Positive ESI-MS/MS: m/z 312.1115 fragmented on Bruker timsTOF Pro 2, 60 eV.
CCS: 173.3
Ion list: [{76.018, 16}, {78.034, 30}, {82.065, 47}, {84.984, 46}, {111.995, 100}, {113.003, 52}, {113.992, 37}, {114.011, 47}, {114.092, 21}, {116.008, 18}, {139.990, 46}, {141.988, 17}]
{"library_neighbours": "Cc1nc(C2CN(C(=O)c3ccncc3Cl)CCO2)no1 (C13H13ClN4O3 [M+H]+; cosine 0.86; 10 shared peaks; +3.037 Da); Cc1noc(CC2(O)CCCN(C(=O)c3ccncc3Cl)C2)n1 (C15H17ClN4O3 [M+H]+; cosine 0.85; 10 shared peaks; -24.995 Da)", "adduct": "[M+H]+", "formula": "C14H18ClN3O3", "groups": "amide, methoxy, pyridine, pyrrolidine, aryl chloride", "smiles": "CNC(=O)C1(COC)CCCN1C(=O)c1ccncc1Cl"}
